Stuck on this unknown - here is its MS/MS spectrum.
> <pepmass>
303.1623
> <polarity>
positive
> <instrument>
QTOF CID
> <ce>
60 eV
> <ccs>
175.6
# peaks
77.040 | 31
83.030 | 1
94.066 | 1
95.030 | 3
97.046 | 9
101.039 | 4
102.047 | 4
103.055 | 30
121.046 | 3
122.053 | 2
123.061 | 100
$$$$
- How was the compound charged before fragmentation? [M+H]+
- Formula: C16H19FN4O
- SMILES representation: Cc1cc(CN(C)C(=O)C2CCc3[nH]nnc3C2)ccc1F
- Name: N-[(4-fluoro-3-methylphenyl)methyl]-N-methyl-4,5,6,7-tetrahydro-1H-1,2,3-benzotriazole-5-carboxamide
